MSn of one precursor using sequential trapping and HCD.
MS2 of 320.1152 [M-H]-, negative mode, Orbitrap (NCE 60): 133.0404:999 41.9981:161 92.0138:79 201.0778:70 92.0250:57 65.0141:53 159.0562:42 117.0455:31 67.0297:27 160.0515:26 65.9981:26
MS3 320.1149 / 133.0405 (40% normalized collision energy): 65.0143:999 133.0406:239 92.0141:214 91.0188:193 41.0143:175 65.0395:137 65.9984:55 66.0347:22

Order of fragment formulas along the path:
C17H14N5O2-, minus C10H9N3O gives C7H5N2O-
Formula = C17H15N5O2
Class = Benzenoids > Benzene and substituted derivatives > Benzoic acids and derivatives
Smiles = c1cccc(C(N)=O)c1Nc1ccnc(Nc2cccc(O)c2)n1
